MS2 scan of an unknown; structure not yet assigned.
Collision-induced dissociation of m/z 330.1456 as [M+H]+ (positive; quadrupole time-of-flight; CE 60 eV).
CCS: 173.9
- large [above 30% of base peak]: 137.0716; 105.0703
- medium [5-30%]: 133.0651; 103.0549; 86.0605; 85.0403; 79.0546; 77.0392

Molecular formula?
C17H19N3O4
Elucidated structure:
Cc1nnc(C2COCCN2C(=O)C2Oc3ccccc3C2C)o1
